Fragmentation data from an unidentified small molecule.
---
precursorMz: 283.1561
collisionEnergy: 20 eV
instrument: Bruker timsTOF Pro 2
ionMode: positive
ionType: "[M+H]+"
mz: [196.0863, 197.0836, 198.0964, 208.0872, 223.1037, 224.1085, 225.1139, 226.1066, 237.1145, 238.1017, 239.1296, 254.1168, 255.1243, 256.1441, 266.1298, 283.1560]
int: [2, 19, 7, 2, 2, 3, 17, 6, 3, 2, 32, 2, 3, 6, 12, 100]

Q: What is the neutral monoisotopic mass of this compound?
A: 282.1481
Q: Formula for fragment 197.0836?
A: C11H9N4+
Q: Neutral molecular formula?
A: C16H18N4O
Q: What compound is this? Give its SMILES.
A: CC1CN(c2cccc(-n3cccn3)c2C#N)CCCO1
